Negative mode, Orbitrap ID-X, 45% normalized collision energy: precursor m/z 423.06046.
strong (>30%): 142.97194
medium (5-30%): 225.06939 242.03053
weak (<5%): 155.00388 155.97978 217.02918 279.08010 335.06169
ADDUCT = [M-H]-
NEUTRAL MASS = 424.0682
FORMULA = C19H21ClN2O3S2
SMILES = CC(Sc1ccc(Cl)cc1)C(=O)Nc1ccc(S(=O)(=O)N2CCCC2)cc1
NAME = 2-[(4-chlorophenyl)sulfanyl]-N-[4-(1-pyrrolidinylsulfonyl)phenyl]propanamide
